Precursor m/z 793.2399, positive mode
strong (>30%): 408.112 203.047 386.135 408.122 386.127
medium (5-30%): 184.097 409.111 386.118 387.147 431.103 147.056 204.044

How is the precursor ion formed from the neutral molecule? [2M+Na]+
Neutral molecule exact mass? 385.1249
Neutral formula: C17H18F3N3O4
Deduce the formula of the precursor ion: C34H36F6N6NaO8+
Molecular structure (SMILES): CC1CN(C(=O)Cn2c(=O)c(=O)[nH]c3ccccc32)CC(CC(F)(F)F)O1
Instrument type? Bruker timsTOF Pro 2
CE: 40 eV
CCS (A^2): 261.3
